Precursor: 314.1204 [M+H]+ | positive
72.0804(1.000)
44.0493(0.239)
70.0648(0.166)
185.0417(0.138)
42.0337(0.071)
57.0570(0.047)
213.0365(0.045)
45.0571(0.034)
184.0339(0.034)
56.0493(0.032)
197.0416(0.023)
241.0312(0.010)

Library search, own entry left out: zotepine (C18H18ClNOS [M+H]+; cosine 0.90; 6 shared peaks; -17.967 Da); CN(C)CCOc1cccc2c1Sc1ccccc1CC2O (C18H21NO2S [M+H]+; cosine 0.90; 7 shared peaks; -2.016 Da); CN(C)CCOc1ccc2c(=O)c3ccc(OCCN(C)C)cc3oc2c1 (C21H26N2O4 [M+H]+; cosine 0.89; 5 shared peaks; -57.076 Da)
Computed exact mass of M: 313.1136
Which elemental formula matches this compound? C18H19NO2S
Which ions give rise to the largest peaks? 72.0804 C4H10N+; 70.0648 C4H8N+; 44.0493 C2H6N+
Does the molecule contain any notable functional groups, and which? ketone; tertiary amine; benzene ring
What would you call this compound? 7-[2-(dimethylamino)ethoxy]dibenzo[b,f]thiepin-10(11H)-one
Which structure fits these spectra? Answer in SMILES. CN(C)CCOc1ccc2c(c1)Sc1ccccc1CC2=O
Which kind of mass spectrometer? Orbitrap ID-X
Collision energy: NCE 60%
